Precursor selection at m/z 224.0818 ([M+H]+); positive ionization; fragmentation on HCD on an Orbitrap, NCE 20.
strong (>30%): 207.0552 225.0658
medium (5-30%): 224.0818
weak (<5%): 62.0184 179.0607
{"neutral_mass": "223.0746", "precursor_ion": "C13H10N3O+", "fragments": "207.0552 C13H7N2O+; 179.0607 C12H7N2+", "neutral_losses": "H3N (ammonia) to 207.0552; CH3NO (formamide (or NH3 + CO)) to 179.0607", "formula": "C13H9N3O", "rdbe": "11", "class": "Diazanaphthalenes", "np_class": "Alkaloids > Anthranilic acid alkaloids > Phenazine alkaloids", "groups": "amide; benzene ring", "smiles": "NC(=O)c1cccc2nc3ccccc3nc12", "name": "phenazine-1-carboxamide"}
